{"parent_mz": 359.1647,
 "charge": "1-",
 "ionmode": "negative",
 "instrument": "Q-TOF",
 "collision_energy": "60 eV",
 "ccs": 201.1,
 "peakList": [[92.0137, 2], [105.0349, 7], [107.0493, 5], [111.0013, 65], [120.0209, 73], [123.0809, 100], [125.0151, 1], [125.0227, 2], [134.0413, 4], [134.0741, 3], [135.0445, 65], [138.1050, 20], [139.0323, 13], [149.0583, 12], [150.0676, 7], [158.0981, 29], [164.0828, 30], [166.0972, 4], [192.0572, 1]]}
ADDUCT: [M-H]-
NEUTRAL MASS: 360.1717
CANDIDATE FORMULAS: C19H25ClN4O (+0.8 ppm), C18H29ClO5 (+4.5 ppm), C17H29O6P (+5.0 ppm), C16H31ClF2O2S (+5.1 ppm), C12H28N2O10 (-6.7 ppm); 67 CHNOPSFCl formulas within 10 ppm
FORMULA: C19H25ClN4O
SMILES: CCCc1cc(NC(=O)N2CCC(c3ccc(Cl)cc3)CC2)n(C)n1
